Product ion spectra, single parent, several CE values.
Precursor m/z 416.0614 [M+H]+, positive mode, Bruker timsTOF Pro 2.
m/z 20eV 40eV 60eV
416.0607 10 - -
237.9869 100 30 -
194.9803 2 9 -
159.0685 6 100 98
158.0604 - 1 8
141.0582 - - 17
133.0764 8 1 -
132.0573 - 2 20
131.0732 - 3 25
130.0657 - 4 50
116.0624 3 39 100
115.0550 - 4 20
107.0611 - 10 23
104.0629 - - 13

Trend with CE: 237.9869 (C10H9BrNO+) dominant early, 116.0624 (C9H8+) dominant late.
Formula	C19H18BrN3O3
Smiles	CC(=O)Nc1ccc(NC(=O)C(=O)N2CCc3cc(Br)ccc3C2)cc1
